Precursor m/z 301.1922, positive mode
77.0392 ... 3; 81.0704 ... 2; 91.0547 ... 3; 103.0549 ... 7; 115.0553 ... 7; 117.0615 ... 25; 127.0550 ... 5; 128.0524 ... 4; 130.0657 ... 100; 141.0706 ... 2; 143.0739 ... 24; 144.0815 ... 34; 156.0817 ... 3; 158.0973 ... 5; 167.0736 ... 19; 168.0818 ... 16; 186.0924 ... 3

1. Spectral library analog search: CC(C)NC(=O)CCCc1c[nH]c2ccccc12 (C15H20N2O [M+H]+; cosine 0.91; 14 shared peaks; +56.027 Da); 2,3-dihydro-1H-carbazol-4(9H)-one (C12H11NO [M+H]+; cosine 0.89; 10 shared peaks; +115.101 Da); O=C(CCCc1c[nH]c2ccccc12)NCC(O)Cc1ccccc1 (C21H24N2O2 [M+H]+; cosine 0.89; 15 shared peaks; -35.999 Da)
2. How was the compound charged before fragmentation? [M+H]+
3. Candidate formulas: C8H25FN8OS (-2.3 ppm), C18H24N2O2 (+3.8 ppm), C13H24F4N2O (+8.2 ppm), C13H22F2N6 (-8.3 ppm); 19 CHNOPSFCl formulas within 10 ppm
4. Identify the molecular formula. C18H24N2O2
5. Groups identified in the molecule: amide, benzene ring, indole
6. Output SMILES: O=C(CCCc1c[nH]c2ccccc12)NCC1CCCOC1
7. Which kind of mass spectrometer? Bruker timsTOF Pro 2
8. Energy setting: 60 eV
9. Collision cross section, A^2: 165.4
